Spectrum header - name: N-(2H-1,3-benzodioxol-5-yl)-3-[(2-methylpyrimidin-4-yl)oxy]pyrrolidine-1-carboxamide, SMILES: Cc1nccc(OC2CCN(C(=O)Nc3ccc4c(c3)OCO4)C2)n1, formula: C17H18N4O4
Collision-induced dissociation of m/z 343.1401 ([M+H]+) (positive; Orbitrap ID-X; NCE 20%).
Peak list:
233.0923 100 C12H13N2O3+
70.0649 56 C4H8N+
111.0551 21 C5H7N2O+
206.0926 4 C10H12N3O2+
343.1392 4 C17H19N4O4+
